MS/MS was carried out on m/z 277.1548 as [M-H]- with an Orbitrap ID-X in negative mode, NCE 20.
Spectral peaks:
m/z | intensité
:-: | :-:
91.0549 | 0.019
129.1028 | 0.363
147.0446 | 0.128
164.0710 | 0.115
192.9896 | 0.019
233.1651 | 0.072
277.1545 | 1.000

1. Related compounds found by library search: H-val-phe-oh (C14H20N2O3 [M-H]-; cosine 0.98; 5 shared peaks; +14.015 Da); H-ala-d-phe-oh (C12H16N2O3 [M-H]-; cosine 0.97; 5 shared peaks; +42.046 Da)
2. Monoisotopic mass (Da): 278.1630
3. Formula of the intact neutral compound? C15H22N2O3
4. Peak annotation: 233.1651 C14H21N2O-; 164.0710 C9H10NO2-; 147.0446 C9H7O2-; 129.1028 C6H13N2O-
5. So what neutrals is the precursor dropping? CO2 (carbon dioxide) to 233.1651
6. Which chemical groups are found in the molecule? carboxylic acid; amide; primary amine; benzene ring
7. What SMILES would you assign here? CC(C)CC(N)C(=O)NC(Cc1ccccc1)C(=O)O
8. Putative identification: H-leu-phe-oh
